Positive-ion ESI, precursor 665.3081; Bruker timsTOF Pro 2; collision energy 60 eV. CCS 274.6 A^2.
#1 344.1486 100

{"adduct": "[2M+Na]+", "formula": "C18H19N5O", "fragments": "344.1486 C18H19N5NaO+", "smiles": "Cc1cnn(Cc2ccc(C(=O)Nc3cc4n(n3)CCC4)cc2)c1"}
